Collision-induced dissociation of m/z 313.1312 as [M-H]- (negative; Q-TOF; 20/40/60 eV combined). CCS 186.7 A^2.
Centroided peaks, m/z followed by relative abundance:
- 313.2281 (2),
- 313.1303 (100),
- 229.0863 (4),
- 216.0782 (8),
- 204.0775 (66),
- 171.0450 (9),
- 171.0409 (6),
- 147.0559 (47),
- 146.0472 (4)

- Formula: C16H18N4O3
- Name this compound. N-[(3-ethyl-1,2-oxazol-4-yl)methyl]-N,1-dimethyl-2-oxo-2,3-dihydro-1H-1,3-benzodiazole-5-carboxamide
- SMILES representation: CCc1nocc1CN(C)C(=O)c1ccc2c(c1)[nH]c(=O)n2C
